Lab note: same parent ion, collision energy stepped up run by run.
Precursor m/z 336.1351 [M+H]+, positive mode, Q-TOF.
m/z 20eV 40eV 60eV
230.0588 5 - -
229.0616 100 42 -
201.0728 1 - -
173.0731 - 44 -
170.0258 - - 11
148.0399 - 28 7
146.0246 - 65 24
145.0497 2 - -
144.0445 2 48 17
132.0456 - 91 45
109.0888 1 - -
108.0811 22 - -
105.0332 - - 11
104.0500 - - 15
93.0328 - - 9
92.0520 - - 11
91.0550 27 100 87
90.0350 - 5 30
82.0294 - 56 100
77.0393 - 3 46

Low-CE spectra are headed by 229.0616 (C12H9N2O3+); high-CE spectra are headed by 82.0294 (C4H4NO+).
Which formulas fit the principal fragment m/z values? 229.0616 C12H9N2O3+, 173.0731 C10H9N2O+, 170.0258 C10H4NO2+, 148.0399 C8H6NO2+, 146.0246 C8H4NO2+, 132.0456 C8H6NO+, 108.0811 C7H10N+, 105.0332 C7H5O+. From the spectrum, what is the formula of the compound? C19H17N3O3. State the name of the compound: N-[2-(benzylcarbamoyl)phenyl]-3-methyl-1,2-oxazole-5-carboxamide. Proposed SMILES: Cc1cc(C(=O)Nc2ccccc2C(=O)NCc2ccccc2)on1.
